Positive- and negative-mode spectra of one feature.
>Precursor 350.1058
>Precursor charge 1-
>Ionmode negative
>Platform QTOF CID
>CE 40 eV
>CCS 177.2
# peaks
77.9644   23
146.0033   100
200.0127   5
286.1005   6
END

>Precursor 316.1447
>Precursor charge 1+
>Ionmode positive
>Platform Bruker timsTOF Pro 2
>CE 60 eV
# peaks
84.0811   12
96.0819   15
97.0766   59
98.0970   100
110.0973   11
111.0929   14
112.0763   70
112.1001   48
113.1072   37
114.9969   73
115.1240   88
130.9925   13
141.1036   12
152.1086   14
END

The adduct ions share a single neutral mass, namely 315.1364 from 350.1058 as [M+Cl]-, 315.1374 from 316.1447 as [M+H]+.
1. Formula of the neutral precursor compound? C12H21N5O3S
2. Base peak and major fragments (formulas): from the [M+H]+ precursor, 115.1240 C6H15N2+; 114.9969 C3H3N2OS+; 112.0763 C6H10NO+; 98.0970 C6H12N+; 97.0766 C5H9N2+
3. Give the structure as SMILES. CC1CN(C(=O)CCn2cc(S(N)(=O)=O)cn2)CC(C)N1
4. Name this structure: 1-[3-(3,5-dimethylpiperazin-1-yl)-3-oxopropyl]-1H-pyrazole-4-sulfonamide
